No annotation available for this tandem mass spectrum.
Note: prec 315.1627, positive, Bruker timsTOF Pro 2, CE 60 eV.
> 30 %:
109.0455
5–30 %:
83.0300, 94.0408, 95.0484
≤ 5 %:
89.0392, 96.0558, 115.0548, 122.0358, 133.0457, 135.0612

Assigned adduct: [M+H]+. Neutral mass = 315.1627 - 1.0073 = 314.1554 Da.
Q: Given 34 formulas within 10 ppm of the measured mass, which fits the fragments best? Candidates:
C14H20F2N4O2 0.0 ppm, 100%
C15H24FN2O2P -1.7 ppm, 100%
C17H19FN4O +3.6 ppm, 100%
NOTE: C17H19FN4O and C14H20F2N4O2 tie on coverage -> reporting C17H19FN4O (+3.6 ppm, RDBE 10)
Fragment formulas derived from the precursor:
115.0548 C9H7+, loss of C8H13FN4O
109.0455 C7H6F+, loss of C10H14N4O; fluorobenzyl
Final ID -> Nc1nccnc1C(=O)NCC1(c2ccc(F)cc2)CCCC1 | C17H19FN4O
